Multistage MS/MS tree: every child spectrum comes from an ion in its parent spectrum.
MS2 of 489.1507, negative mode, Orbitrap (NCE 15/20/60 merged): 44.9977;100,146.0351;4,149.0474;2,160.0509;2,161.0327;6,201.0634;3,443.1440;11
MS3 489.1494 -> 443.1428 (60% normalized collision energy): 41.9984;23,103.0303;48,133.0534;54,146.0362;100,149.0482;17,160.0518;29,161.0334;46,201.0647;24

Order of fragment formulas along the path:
C22H20F3N6O4- -(CH2O2)-> C21H18F3N6O2-
Question: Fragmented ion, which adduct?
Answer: [M+HCOO]-
Question: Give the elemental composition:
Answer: C21H19F3N6O2
Question: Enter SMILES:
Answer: O=C(Cn1cnc2ncccc2c1=O)N1CC2CN(c3ccc(C(F)(F)F)cn3)CC2C1
